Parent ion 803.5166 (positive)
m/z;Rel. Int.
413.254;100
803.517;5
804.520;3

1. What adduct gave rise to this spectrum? [2M+Na]+
2. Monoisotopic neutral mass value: 390.2631
3. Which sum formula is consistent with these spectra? C21H34N4O3
4. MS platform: Bruker timsTOF Pro 2
5. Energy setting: 20/40/60 eV combined
6. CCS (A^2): 277.1
